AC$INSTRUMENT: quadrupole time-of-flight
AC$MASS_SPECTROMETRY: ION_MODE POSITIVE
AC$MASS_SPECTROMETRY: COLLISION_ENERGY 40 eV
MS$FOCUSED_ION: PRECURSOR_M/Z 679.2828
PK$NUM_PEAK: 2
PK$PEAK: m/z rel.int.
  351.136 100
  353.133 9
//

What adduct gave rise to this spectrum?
[2M+Na]+
Identify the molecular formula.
C15H24N2O4S
Parent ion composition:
C30H48N4NaO8S2+
